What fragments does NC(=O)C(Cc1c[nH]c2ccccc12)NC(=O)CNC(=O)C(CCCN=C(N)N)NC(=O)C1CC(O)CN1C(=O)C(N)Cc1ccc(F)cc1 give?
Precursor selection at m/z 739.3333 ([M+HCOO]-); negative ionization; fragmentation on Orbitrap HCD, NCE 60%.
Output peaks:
# m/z	Rel. Int.	ion
357.187	0.13
285.167	0.11
244.140	0.13
243.145	0.49
226.129	0.29
225.135	0.29
182.061	0.11	C12H8NO-
170.093	0.14	C7H12N3O2-
167.082	0.21	C8H11N2O2-
156.077	0.14	C6H10N3O2-
156.041	0.07	C5H6N3O3-
155.093	0.06	C6H11N4O-
130.098	0.14	C5H12N3O-
130.062	0.73	C4H8N3O2-
129.066	0.15	C5H9N2O2-
113.035	0.08	C4H5N2O2-
112.051	0.22	C4H6N3O-
99.019	0.25	C3H3N2O2-
95.025	1.00	C4H3N2O-
73.040	0.07	C2H5N2O-
